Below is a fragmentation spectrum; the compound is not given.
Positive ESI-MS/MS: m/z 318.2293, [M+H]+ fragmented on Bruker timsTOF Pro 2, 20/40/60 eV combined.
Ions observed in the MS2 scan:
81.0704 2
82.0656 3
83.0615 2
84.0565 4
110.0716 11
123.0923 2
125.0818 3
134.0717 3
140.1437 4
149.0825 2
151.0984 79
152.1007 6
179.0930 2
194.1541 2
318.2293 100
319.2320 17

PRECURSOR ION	C17H28N5O+
FRAGMENTS	151.0984 C7H11N4+, 140.1437 C9H18N+, 134.0717 C7H8N3+, 125.0818 C5H9N4+, 110.0716 C5H8N3+, 84.0565 C3H6N3+, 82.0656 C5H8N+
FORMULA	C17H27N5O
SMILES	Cc1nnc2n1CC(C(=O)N1CC=C(C(C)(C)C)CC1)N(C)C2
